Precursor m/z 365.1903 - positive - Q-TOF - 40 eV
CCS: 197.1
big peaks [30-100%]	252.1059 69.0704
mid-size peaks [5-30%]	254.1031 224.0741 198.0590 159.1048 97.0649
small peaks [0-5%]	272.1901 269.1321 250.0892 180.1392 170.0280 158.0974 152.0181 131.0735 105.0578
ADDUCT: [M+H]+
FORMULA: C19H28N2O3S
SMILES: CCS(=O)(=O)c1ccc(N2CCC(NC(=O)C3CCCC3)CC2)cc1
